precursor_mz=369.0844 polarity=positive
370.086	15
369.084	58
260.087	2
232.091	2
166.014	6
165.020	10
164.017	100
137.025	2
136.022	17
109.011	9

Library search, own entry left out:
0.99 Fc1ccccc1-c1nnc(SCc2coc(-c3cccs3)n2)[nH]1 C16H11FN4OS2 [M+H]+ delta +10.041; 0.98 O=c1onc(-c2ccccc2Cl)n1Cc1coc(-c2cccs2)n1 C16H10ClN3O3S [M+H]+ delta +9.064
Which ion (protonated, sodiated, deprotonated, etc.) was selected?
[M+H]+
Theoretical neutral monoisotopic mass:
368.0766
Formulas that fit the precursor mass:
C12H15F3N4O4S (+1.4 ppm), C18H16N4OS2 (+1.5 ppm), C9H19F2N2O9P (-6.8 ppm), C14H18F2O7S (+8.1 ppm), C10H23ClFN2O5PS (+9.1 ppm); 157 CHNOPSFCl formulas within 10 ppm
Neutral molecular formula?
C18H16N4OS2
Candidate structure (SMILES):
Cc1cccc(-c2nnc(SCc3coc(-c4cccs4)n3)n2C)c1
Library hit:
4-methyl-3-(3-methylphenyl)-5-({[2-(thiophen-2-yl)-1,3-oxazol-4-yl]methyl}sulfanyl)-4H-1,2,4-triazole
Instrument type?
Bruker timsTOF Pro 2
CE:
20 eV
CCS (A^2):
188.6
